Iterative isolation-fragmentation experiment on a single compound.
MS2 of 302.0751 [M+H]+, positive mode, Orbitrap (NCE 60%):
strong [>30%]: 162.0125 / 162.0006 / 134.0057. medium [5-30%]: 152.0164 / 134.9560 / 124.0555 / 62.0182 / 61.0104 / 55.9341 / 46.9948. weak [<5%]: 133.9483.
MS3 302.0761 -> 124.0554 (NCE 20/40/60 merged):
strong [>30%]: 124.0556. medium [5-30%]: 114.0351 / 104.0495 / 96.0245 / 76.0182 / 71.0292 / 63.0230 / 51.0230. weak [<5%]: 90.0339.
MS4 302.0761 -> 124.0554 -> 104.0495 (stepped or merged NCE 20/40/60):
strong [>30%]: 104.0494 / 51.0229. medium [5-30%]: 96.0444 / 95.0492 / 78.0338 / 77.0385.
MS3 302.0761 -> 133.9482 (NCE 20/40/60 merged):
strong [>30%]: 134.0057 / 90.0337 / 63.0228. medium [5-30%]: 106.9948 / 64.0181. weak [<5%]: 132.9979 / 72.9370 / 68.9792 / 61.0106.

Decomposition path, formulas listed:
C15H13FN3OS+ -(C8H6N2OS)-> C7H7FN+ -(FH)-> C7H6N+
{"formula": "C15H12FN3OS", "smiles": "CC(NC(=O)c1ccc2ncsc2c1)c1ncccc1F", "name": "N-[(1R)-1-(3-fluoropyridin-2-yl)ethyl]-1,3-benzothiazole-6-carboxamide"}
